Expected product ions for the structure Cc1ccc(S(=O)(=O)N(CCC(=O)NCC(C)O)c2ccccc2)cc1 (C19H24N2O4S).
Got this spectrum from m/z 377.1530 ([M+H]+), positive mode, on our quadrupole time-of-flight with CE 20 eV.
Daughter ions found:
big peaks (over 30%): [222.1368 [C12H18N2O2+]]
mid-size peaks (5 to 30%): [260.0740 [C14H14NO2S+] 359.1419 [C19H23N2O3S+] 377.1535 [C19H25N2O4S+]]
small peaks (up to 5%): [100.0761 [C5H10NO+] 106.0657 [C7H8N+] 117.0789 [C5H11NO2+] 204.1259 [C12H16N2O+]]
CCS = 185.9
